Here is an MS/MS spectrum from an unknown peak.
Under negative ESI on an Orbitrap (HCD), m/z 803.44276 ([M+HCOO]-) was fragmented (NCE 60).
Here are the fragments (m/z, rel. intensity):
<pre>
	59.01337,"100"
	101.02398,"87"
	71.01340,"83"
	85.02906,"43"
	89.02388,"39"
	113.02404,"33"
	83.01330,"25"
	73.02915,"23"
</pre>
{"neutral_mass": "758.4453", "precursor_ion": "C40H67O16-", "fragments": "113.02404 C5H5O3-, 101.02398 C4H5O3-, 89.02388 C3H5O3-, 85.02906 C4H5O2-, 83.01330 C4H3O2-, 73.02915 C3H5O2-, 71.01340 C3H3O2-, 59.01337 C2H3O2-", "diagnostic_ions": "113.02404 = hexuronic-acid or hexose ring fragment; 59.01337 = acetate or sugar cross-ring ion", "formula": "C39H66O14", "rdbe": "7", "class": "Lipids and lipid-like molecules / Steroids and steroid derivatives", "np_class": "Terpenoids > Steroids", "groups": "alcohol, glycoside, steroid-type tetracycle", "smiles": "C1(O)C2OC(O)(CCC(C)C)C(C)C2C2(C)CCC3C(CCC4CC(OC5OC(CO)C(O)C(O)C5OC5OC(CO)C(O)C(O)C5O)CCC43C)C12", "name": "Anemarrhenasaponin I", "main_family": "Asparagaceae"}
